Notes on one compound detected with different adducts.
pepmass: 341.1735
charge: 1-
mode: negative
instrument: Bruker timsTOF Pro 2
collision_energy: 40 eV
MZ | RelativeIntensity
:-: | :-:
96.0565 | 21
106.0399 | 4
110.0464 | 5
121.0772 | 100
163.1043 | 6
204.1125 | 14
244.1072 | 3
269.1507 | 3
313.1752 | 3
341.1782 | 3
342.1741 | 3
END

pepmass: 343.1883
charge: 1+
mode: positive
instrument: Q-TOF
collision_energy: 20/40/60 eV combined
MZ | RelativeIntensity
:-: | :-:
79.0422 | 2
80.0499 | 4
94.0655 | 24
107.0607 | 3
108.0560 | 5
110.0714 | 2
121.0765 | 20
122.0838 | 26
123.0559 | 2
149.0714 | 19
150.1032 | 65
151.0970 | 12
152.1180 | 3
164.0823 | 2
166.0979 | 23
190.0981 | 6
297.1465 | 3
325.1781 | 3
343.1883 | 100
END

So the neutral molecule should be 342.1808 from 341.1735 as [M-H]-, 342.1810 from 343.1883 as [M+H]+.
1. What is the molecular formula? C17H22N6O2
2. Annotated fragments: from the [M-H]- precursor, 269.1507 C14H17N6-; 204.1125 C11H14N3O-; 121.0772 C7H9N2-; 106.0399 C5H4N3-; 96.0565 C4H6N3-
3. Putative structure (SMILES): CN(C)c1cc(C(=O)NC2CCCN(c3ccnn3C)C2=O)ccn1
